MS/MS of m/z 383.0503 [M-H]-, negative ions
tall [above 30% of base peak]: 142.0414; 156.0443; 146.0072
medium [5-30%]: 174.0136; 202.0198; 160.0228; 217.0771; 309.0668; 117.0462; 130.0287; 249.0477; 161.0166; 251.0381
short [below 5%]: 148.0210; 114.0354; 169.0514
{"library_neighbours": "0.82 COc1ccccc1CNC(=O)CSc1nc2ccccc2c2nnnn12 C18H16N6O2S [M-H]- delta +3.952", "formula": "C17H13ClN6OS", "precursor_ion": "C17H12ClN6OS-", "smiles": "O=C(CSc1nc2ccccc2c2nnnn12)NCc1ccccc1Cl", "instrument": "Bruker timsTOF Pro 2", "collision_energy": "40 eV", "ccs": "184.9"}
